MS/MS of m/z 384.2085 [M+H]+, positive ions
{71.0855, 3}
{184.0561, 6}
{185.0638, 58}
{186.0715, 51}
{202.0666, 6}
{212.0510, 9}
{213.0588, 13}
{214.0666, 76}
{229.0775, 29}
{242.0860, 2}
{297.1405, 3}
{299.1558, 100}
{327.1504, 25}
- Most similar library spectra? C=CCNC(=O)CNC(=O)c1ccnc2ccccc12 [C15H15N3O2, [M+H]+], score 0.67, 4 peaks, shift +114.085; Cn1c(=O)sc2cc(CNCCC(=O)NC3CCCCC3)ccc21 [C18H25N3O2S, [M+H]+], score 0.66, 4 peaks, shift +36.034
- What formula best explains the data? C22H26FN3O2
- Key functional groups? amide, benzene ring, pyridine, aryl fluoride
- State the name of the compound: Losmapimod
- Output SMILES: Cc1c(F)cc(C(=O)NC2CC2)cc1-c1ccc(C(=O)NCC(C)(C)C)cn1
- Which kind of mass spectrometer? Orbitrap ID-X
- Which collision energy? 60% (normalized)
